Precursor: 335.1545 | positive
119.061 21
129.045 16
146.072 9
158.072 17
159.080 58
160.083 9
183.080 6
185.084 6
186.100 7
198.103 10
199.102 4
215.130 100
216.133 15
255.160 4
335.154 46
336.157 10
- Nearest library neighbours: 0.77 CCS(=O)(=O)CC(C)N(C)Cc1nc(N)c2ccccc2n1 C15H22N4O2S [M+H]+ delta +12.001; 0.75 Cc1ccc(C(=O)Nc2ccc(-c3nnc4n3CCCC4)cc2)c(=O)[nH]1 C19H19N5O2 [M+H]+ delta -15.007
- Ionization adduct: [M+H]+
- So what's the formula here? C16H22N4O2S
- Exercise: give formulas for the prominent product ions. 215.130 C12H15N4+; 158.072 C9H8N3+; 129.045 C8H5N2+
- Lost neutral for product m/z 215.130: C4H8O2S
- What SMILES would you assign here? CC(CS(C)(=O)=O)N(Cc1nc(N)c2ccccc2n1)C1CC1
- Which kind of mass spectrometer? Bruker timsTOF Pro 2
- Energy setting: 20/40/60 eV combined
- Collision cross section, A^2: 173.7
